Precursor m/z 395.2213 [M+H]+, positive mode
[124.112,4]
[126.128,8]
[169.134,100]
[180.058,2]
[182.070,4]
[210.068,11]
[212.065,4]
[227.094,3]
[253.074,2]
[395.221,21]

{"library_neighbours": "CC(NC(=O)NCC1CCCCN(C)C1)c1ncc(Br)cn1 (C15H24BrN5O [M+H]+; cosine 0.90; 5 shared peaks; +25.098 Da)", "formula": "C20H31ClN4O2", "smiles": "CN1CCCCC(CNC(=O)NCc2cc(Cl)ccc2N2CCOCC2)C1", "name": "3-{[5-chloro-2-(morpholin-4-yl)phenyl]methyl}-1-[(1-methylazepan-3-yl)methyl]urea", "instrument": "Bruker timsTOF Pro 2", "collision_energy": "20/40/60 eV combined", "ccs": "192.3"}
